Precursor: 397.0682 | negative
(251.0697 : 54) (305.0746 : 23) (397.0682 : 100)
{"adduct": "[M-H]-", "formula": "C17H19FN2O4S2", "smiles": "N(c1cc(N2CCCS2(=O)=O)ccc1C)S(=O)(=O)c1ccc(F)cc1C", "instrument": "Orbitrap ID-X", "collision_energy": "NCE 20%"}
